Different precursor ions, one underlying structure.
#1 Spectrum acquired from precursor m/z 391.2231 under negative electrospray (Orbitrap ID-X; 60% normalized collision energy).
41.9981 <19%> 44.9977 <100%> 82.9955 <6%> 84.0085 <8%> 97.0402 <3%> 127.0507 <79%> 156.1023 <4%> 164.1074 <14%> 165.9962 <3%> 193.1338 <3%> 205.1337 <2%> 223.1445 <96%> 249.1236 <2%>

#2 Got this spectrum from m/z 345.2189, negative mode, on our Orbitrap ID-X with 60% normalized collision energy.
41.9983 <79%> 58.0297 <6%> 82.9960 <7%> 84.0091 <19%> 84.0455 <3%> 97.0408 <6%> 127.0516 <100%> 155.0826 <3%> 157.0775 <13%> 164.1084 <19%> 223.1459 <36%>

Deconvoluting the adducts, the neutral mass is 346.2249 from 391.2231 as [M+HCOO]-; 346.2262 from 345.2189 as [M-H]-.
1. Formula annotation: C20H30N2O3
2. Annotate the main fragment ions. from the [M+HCOO]- precursor, 223.1445 C12H19N2O2-; 164.1074 C10H14NO-; 127.0507 C5H7N2O2-; 84.0085 C3H2NO2-; 41.9981 CNO-
3. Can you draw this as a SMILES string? O=C(NC1COCC1NC(=O)C1CCC=CCC1)C1CCC=CCC1
